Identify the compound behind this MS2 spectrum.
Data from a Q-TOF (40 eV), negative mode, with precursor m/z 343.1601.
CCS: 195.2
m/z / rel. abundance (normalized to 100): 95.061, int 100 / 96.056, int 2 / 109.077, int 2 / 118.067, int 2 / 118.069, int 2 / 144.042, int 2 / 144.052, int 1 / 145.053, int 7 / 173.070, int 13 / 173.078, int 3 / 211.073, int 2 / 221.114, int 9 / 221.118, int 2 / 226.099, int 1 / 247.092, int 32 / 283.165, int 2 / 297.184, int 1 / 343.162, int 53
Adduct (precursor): [M-H]-
How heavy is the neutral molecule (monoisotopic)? 344.1671
From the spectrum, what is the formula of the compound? C18H24N4OS
Molecular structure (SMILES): Cc1ccc(CN2CCSCC2)cc1NC(=O)c1cnn(C)c1C
